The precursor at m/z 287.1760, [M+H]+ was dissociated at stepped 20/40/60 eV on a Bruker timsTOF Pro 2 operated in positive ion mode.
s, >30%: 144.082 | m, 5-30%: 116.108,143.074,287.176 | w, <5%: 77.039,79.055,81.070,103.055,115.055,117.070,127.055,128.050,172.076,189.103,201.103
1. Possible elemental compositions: C17H22N2O2 (+2.1 ppm), C12H22F4N2O (+6.6 ppm), C14H26N2O2S (-9.7 ppm); 16 CHNOPSFCl formulas within 10 ppm
2. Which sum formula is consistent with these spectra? C17H22N2O2
3. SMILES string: Cn1cc(CC(=O)NCCC2CCCO2)c2ccccc21
4. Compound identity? 2-(1-methyl-1H-indol-3-yl)-N-[2-(oxolan-2-yl)ethyl]acetamide
